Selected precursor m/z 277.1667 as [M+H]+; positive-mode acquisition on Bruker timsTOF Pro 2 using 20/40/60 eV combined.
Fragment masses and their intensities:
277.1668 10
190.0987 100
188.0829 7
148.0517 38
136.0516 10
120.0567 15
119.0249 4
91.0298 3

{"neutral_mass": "276.1586", "precursor_ion": "C14H21N4O2+", "formula": "C14H20N4O2", "smiles": "n1cccc(NC(=O)N2CC(C)(O)C2)c1N1CCCC1"}
